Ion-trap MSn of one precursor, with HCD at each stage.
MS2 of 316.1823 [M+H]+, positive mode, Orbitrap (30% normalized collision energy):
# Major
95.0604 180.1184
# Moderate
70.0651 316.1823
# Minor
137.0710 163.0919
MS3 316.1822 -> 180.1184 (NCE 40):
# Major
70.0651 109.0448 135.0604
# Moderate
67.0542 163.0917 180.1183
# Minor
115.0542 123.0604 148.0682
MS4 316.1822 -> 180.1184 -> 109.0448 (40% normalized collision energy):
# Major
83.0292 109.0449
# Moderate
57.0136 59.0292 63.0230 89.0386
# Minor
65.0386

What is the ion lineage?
C18H23FN3O+ -(C7H8N2O)-> C11H15FN+ -(C4H9N)-> C7H6F+
Which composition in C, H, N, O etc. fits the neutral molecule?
C18H22FN3O
What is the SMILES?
Cn1cc(CCC(=O)N2CCCC2Cc2cccc(F)c2)cn1
